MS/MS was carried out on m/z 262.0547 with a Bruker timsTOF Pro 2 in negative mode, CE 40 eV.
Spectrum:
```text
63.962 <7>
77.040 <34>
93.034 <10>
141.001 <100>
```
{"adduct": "[M-H]-", "formula": "C13H13NO3S", "smiles": "Cc1ccc(NS(=O)(=O)c2ccccc2)c(O)c1"}
